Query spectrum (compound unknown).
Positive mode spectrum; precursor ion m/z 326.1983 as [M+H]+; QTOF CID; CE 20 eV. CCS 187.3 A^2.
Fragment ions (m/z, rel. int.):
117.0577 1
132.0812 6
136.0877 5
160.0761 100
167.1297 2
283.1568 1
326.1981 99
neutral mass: 325.1903
precursor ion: C18H24N5O+
formula: C18H23N5O
smiles: Cc1nc(C2CC2)ccc1C(=O)N(C)Cc1nnc(C2CC2)n1C
